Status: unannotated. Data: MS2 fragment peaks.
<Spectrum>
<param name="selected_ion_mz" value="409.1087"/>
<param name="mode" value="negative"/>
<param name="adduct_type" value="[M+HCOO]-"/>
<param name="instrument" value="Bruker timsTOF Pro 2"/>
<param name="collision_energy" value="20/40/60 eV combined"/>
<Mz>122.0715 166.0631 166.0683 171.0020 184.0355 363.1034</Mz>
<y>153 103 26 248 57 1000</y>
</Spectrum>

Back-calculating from [M+HCOO]-, 409.1087 - 44.9982 yields a neutral mass of 364.1105 Da.
formula_candidates=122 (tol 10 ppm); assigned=C17H18ClFN4O2; error=+0.7 ppm; rdbe=10
Reading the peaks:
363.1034 C17H17ClFN4O2-, loss of formic acid from the adduct (CH2O2)
171.0020 C8H5ClFO-, loss of C10H14N4O3
122.0715 C6H8N3-, loss of C12H11ClFNO4
Solution: 1-[2-(3-chloro-4-fluorophenyl)morpholin-4-yl]-2-(4-cyclopropyl-1H-1,2,3-triazol-1-yl)ethan-1-one (C17H18ClFN4O2), SMILES C1CC1c1cn(CC(=O)N2CCOC(c3ccc(F)c(Cl)c3)C2)nn1.
